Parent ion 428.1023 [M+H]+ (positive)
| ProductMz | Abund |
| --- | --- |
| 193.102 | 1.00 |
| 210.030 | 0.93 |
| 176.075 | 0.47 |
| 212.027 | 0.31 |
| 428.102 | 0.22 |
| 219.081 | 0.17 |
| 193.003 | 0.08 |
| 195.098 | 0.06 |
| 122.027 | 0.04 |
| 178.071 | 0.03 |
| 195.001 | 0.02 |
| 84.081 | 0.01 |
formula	C16H21ClF3N3O3S
precursor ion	C16H22ClF3N3O3S+
fragments	176.075 C7H14NO2S+, 122.027 C3H8NO2S+
smiles	FC(F)(F)c1ccc(CNC(=O)NC2CCN(S(=O)(=O)CC)CC2)c(Cl)c1
instrument	Bruker timsTOF Pro 2
collision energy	20 eV
ccs	188.6
